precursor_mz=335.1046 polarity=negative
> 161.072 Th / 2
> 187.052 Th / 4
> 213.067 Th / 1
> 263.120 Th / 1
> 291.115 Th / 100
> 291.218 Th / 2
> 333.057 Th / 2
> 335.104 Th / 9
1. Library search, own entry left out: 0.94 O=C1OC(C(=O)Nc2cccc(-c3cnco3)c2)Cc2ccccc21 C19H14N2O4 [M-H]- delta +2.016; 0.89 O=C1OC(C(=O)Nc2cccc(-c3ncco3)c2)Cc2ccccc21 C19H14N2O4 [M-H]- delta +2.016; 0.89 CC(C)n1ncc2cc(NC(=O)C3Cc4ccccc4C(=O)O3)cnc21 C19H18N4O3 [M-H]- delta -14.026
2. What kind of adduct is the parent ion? [M-H]-
3. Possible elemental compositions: C12H13F5N6 (-0.9 ppm), C19H16N2O4 (+2.6 ppm), C7H16F4N8OS (+4.4 ppm), C14H17ClN6O2 (+5.1 ppm), C14H22FO6P (-5.7 ppm); 81 CHNOPSFCl formulas within 10 ppm
4. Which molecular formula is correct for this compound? C19H16N2O4
5. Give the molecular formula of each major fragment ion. 291.115 C18H15N2O2-, 187.052 C10H7N2O2-
6. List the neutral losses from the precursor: CO2 (carbon dioxide) to 291.115
7. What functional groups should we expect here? lactone, amide, lactam, benzene ring
8. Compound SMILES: C1CC(=O)Nc2ccc(NC(=O)C3Cc4ccccc4C(=O)O3)cc21
9. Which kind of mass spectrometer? Bruker timsTOF Pro 2
10. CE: 20 eV
11. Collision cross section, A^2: 183.0
